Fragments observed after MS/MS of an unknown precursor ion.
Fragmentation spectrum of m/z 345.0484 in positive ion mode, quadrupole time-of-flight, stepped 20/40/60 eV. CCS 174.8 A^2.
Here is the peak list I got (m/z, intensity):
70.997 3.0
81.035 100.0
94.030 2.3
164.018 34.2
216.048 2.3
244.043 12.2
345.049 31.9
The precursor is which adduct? [M+H]+. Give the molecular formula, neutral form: C15H12N4O2S2. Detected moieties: thioether, furan, thiazole. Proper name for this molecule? 4-[(furan-2-yl)methyl]-3-({[2-(furan-3-yl)-1,3-thiazol-4-yl]methyl}sulfanyl)-4H-1,2,4-triazole. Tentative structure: c1coc(Cn2cnnc2SCc2csc(-c3ccoc3)n2)c1.
